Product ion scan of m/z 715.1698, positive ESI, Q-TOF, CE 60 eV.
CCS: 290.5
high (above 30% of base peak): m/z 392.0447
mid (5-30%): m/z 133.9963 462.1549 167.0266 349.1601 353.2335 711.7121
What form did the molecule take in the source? [2M+Na]+. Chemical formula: C16H15FN4O2S. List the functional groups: sulfonamide; benzene ring; pyridine; pyrazole; aryl fluoride. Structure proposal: O=S(=O)(Cc1ccccc1F)NCc1ccc(-n2cccn2)nc1.
